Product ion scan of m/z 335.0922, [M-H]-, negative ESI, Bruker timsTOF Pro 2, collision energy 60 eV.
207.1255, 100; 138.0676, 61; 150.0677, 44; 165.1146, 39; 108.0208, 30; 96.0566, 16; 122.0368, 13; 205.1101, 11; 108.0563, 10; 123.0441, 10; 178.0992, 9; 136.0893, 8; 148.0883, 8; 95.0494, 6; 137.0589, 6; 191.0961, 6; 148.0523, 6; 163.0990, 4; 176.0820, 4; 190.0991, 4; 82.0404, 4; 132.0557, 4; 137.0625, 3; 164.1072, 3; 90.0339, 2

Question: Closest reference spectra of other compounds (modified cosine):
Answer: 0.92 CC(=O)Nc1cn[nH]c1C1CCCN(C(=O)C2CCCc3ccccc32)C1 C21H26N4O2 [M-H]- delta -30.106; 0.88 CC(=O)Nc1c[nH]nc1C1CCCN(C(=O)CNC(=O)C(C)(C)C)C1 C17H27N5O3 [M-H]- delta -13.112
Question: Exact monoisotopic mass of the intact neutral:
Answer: 336.0989
Question: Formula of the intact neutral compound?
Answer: C15H17ClN4O3
Question: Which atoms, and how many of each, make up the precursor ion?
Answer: C15H16ClN4O3-
Question: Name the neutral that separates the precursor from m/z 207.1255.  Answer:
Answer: C5HClO2
Question: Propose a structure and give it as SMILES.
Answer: CC(=O)Nc1c[nH]nc1C1CCCN(C(=O)c2ccc(Cl)o2)C1
